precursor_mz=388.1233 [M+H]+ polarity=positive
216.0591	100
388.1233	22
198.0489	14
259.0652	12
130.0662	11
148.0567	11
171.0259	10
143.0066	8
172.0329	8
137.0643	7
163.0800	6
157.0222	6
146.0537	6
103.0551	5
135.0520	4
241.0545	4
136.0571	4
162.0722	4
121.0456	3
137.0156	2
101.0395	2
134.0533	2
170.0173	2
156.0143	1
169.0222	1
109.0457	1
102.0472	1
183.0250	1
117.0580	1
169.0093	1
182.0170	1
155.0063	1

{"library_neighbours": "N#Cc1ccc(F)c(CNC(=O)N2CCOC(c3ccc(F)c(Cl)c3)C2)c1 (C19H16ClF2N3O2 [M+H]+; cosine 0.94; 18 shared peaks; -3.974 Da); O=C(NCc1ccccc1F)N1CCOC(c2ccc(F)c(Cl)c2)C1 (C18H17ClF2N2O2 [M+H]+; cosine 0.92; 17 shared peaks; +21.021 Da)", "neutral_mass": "387.1150", "formula": "C20H19ClFN3O2", "fragments": "259.0652 C11H13ClFN2O2+, 216.0591 C10H12ClFNO+, 198.0489 C10H10ClFN+, 172.0329 C8H8ClFN+, 163.0800 C10H10FN+, 148.0567 C9H7FN+, 143.0066 C7H5ClF+, 137.0643 C8H8FN+", "smiles": "CC(NC(=O)N1CCOC(c2ccc(F)c(Cl)c2)C1)c1cccc(C#N)c1", "instrument": "Bruker timsTOF Pro 2", "collision_energy": "stepped 20/40/60 eV", "ccs": "194.2"}
